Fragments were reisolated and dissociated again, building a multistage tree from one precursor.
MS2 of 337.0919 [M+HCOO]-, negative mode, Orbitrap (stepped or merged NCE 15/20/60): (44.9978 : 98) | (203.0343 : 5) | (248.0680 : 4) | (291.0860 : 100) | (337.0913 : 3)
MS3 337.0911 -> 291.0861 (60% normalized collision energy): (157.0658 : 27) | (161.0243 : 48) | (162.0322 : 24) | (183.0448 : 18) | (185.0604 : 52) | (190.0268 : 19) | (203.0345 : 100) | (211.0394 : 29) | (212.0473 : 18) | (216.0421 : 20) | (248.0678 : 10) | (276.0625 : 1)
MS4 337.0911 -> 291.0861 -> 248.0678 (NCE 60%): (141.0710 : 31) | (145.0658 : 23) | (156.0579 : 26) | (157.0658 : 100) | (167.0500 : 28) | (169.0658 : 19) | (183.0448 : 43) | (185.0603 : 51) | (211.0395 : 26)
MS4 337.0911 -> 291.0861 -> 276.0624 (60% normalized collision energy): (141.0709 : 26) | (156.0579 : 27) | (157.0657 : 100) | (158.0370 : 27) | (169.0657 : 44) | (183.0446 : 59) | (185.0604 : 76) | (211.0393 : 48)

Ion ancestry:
C16H17O8- -(CH2O2)-> C15H15O6- -(C2H3O)-> C13H12O5-
C16H17O8- -(CH2O2)-> C15H15O6- -(CH3)-> C14H12O6-
Question: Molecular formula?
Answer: C15H16O6
Question: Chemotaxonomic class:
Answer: Benzopyrans / 2-benzopyrans
Question: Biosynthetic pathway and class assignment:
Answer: Shikimates and Phenylpropanoids; Coumarins
Question: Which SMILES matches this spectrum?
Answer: COc1cc(O)c2c(c1)C1=CC(O)C(O)CC1(C)OC2=O
Question: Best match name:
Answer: Altenuene
